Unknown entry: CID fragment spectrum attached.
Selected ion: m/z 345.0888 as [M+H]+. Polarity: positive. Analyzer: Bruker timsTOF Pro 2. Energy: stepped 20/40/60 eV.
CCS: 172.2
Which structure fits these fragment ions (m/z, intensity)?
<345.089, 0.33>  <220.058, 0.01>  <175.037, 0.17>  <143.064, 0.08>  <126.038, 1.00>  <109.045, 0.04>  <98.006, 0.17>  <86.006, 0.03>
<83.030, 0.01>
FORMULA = C15H15F3N2O2S
SMILES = CCC(NC(=O)Cc1cccc(OC(F)(F)F)c1)c1nccs1
